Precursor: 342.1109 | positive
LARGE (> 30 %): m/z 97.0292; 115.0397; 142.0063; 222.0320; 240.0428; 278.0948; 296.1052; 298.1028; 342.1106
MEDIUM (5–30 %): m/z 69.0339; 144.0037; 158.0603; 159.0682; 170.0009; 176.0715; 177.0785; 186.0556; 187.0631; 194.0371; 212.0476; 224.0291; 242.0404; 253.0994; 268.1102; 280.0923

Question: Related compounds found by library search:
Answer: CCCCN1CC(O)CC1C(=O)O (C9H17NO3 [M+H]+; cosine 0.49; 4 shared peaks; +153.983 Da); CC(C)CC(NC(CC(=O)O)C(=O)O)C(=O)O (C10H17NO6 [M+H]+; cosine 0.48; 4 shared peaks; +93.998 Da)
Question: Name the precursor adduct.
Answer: [M+H]+
Question: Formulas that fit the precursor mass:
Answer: C16H20ClNO5 (+1.8 ppm), C11H20ClF4NO4 (+5.6 ppm), C8H17F2N9S2 (+5.8 ppm); 74 CHNOPSFCl formulas within 10 ppm
Question: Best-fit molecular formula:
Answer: C16H20ClNO5
Question: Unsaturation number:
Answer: 7
Question: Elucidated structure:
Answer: CC(C)COc1ccc(NC(=O)C2(C(=O)O)CCCO2)cc1Cl
Question: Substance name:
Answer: 2-{[3-chloro-4-(2-methylpropoxy)phenyl]carbamoyl}oxolane-2-carboxylic acid
Question: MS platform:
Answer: Bruker timsTOF Pro 2
Question: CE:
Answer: stepped 20/40/60 eV
Question: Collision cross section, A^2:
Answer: 186.3
